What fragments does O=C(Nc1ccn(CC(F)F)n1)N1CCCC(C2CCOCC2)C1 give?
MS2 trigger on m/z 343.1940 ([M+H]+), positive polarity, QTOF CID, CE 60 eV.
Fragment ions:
154.0419 / 100, 174.0481 / 85 C6H6F2N3O+, 170.1544 / 30 C10H20NO+, 81.0703 / 29 C6H9+, 91.0546 / 29 C7H7+, 79.0547 / 25 C6H7+, 93.0704 / 24 C7H9+, 84.0811 / 23 C5H10N+, 134.0352 / 20 C6H4N3O+, 77.0389 / 17 C6H5+, 95.0859 / 15 C7H11+, 105.0710 / 13, 111.0360 / 12, 106.0402 / 12 C5H4N3+, 107.0861 / 10, 84.0245 / 10
